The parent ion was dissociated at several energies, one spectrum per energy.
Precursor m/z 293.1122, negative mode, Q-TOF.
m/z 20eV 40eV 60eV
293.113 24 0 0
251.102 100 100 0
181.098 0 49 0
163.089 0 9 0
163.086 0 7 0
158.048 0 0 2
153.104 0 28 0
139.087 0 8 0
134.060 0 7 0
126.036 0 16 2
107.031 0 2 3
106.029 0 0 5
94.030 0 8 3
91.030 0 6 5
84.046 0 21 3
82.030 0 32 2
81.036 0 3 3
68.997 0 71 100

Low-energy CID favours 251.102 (C10H14F3N2O2-), whereas high-energy CID favours 68.997 (CF3-).
{"adduct": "[M-H]-", "fragments": "251.102 C10H14F3N2O2-, 181.098 C9H13N2O2-, 153.104 C8H13N2O-, 126.036 C6H5FNO-, 84.046 C4H6NO-, 82.030 C4H4NO-, 68.997 CF3-", "formula": "C12H17F3N2O3", "smiles": "CC(=O)N1CC(O)CC1C(=O)NC(C1CC1)C(F)(F)F"}
